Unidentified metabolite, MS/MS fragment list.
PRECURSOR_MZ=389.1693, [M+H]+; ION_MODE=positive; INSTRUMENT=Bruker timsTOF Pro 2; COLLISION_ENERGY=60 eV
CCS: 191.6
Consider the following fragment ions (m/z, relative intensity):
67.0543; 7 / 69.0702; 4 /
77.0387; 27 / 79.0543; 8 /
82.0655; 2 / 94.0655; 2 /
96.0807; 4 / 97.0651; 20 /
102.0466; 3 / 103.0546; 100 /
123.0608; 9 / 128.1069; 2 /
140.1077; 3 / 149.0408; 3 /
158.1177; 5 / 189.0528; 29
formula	C18H23F3N2O4
smiles	CC(NC(=O)N1CCOC2(CCOCC2)C1)c1ccc(OC(F)(F)F)cc1
name	N-[(1S)-1-[4-(trifluoromethoxy)phenyl]ethyl]-1,9-dioxa-4-azaspiro[5.5]undecane-4-carboxamide
